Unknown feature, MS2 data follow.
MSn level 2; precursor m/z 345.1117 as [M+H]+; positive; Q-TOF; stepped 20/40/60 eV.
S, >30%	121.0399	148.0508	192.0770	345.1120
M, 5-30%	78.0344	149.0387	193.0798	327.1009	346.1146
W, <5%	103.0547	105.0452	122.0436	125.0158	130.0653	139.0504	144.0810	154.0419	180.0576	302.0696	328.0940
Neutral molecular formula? C17H17ClN4O2. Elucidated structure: NC(=O)c1ccc(C(=O)N2CCNCC2c2ccccc2Cl)nc1.
